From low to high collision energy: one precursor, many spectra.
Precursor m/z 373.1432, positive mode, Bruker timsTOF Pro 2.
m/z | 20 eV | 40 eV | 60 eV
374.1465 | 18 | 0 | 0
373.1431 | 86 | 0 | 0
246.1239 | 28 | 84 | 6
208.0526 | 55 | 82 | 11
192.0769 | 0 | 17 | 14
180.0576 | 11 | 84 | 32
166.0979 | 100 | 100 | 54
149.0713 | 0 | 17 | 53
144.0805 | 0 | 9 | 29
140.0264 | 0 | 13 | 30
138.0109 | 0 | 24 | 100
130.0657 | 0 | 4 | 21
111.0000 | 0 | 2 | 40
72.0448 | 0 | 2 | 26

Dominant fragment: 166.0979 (C8H12N3O+) at low energy, 138.0109 (C7H5ClN+) at high energy.
{"adduct": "[M+H]+", "fragments": "246.1239 C13H16N3O2+; 208.0526 C11H11ClNO+; 192.0769 C9H10N3O2+; 180.0576 C10H11ClN+; 166.0979 C8H12N3O+; 149.0713 C8H9N2O+; 144.0805 C10H10N+; 140.0264 C7H7ClN+", "formula": "C19H21ClN4O2", "smiles": "CN(C)C(=O)c1ccnc(NC(=O)C2CCN(c3ccccc3Cl)C2)c1", "name": "2-[1-(2-chlorophenyl)pyrrolidine-3-amido]-N,N-dimethylpyridine-4-carboxamide"}
